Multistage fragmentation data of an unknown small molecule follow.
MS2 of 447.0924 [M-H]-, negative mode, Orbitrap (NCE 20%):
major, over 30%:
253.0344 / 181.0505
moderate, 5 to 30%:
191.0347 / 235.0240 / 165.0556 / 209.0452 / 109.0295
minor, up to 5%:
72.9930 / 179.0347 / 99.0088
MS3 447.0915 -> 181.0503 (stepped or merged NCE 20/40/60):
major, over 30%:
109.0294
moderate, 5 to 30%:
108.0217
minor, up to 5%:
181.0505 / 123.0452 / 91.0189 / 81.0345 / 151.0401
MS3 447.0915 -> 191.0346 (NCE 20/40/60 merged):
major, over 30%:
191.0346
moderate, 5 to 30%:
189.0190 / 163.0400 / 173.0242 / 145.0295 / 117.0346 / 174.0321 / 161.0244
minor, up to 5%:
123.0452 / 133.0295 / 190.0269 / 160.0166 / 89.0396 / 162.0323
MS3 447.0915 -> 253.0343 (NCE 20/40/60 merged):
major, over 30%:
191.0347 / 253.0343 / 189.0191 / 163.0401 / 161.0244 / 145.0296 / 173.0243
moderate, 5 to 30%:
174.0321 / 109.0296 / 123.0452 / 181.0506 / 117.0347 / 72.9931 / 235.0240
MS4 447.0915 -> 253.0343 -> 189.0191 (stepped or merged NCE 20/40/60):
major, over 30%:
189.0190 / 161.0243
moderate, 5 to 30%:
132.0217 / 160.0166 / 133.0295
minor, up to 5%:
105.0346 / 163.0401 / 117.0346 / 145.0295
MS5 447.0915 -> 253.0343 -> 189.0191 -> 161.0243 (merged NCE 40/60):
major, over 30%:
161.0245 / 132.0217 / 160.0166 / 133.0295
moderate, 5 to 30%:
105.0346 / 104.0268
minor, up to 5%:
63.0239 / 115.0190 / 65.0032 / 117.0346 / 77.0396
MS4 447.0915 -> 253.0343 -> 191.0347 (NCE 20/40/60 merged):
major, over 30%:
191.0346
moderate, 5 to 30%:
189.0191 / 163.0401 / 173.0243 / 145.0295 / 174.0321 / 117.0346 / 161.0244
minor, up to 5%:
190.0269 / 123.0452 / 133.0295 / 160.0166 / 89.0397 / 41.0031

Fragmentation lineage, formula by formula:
C21H19O11- -(C12H10O7)-> C9H9O4-
C21H19O11- -(C11H12O7)-> C10H7O4-
C21H19O11- -(C10H10O4)-> C11H9O7- -(CH4O3)-> C10H5O4- -(CO)-> C9H5O3-
C21H19O11- -(C10H10O4)-> C11H9O7- -(CH2O3)-> C10H7O4-
Formula: C21H20O11
Class: Cinnamic acids and derivatives / Hydroxycinnamic acids and derivatives
Smiles: COc1ccc(C=CC(=O)OC(C(=O)O)C(O)(Cc2ccc(O)c(O)c2)C(=O)O)cc1O
Name: Cimicifugic acid B
Reported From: Actaea racemosa, Actaea simplex, Actaea dahurica and others
